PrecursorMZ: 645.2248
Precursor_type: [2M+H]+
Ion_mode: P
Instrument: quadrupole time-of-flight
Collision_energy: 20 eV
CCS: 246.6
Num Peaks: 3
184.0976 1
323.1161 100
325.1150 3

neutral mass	322.1084
formula	C16H19ClN2O3
precursor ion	C32H39Cl2N4O6+
groups	amide; lactam; benzene ring; aryl chloride
smiles	C1(C(=O)N2CCCOCC2)CC(=O)N(c2ccccc2Cl)C1
